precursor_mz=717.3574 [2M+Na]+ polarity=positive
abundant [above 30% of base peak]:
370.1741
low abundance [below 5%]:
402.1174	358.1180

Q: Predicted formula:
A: C18H25N3O4
Q: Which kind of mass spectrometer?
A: Bruker timsTOF Pro 2
Q: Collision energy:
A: 60 eV
Q: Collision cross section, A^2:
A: 257.7
